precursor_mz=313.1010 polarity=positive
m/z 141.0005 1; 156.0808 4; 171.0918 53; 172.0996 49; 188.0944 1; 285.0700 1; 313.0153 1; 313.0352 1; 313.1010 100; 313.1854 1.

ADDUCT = [M+H]+
FORMULA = C17H16N2O2S
FRAGMENTS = 172.0996 C11H12N2+, 171.0918 C11H11N2+, 156.0808 C11H10N+
GROUPS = aniline nitrogen, benzene ring, indole
SMILES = c1cccc(S(=O)(=O)n2c3c(c4c(N)cccc42)CCC3)c1
NAME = 4-(phenylsulfonyl)-1,2,3,4-tetrahydrocyclopenta[b]indol-8-amine
INSTRUMENT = Orbitrap ID-X
COLLISION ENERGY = 20% (normalized)
